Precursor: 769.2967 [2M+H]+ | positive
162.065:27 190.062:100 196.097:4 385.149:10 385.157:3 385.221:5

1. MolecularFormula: C19H20N4O5
2. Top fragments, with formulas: 196.097 C10H14NO3+; 190.062 C9H8N3O2+; 162.065 C8H8N3O+
3. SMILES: Cc1[nH]c2ccnn2c(=O)c1CC(=O)Nc1ccc(OCCCC(=O)O)cc1
4. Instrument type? Bruker timsTOF Pro 2
5. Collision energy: 40 eV
6. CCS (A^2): 259.4
